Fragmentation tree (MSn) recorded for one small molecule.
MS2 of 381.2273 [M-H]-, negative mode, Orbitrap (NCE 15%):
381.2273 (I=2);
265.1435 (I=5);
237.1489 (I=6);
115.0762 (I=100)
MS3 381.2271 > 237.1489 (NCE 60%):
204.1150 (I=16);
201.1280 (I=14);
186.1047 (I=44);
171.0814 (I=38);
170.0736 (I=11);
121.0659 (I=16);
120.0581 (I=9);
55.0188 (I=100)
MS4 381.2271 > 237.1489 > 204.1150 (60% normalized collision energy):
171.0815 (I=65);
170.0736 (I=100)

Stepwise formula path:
C21H33O6- -(C7H12O3)-> C14H21O3- -(CH5O)-> C13H16O2-
formula	C21H34O6
smiles	CCCCCC(=O)OC1C=C2COC(O)C2(O)C2(C)C(O)CCC(C)(C)C12
